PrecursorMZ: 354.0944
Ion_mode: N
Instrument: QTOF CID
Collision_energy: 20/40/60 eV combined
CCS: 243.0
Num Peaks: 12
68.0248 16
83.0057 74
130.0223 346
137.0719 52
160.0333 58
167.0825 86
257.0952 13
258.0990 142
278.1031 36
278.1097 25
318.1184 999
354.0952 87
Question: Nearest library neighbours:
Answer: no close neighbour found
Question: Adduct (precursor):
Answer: [M+Cl]-
Question: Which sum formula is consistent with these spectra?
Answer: C12H16F3N5O2
Question: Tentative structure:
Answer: C(C(=O)NCC(n1cncn1)C(F)(F)F)C1CCC(=O)N1C
Question: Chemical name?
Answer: 2-(1-methyl-5-oxopyrrolidin-2-yl)-N-[3,3,3-trifluoro-2-(1H-1,2,4-triazol-1-yl)propyl]acetamide
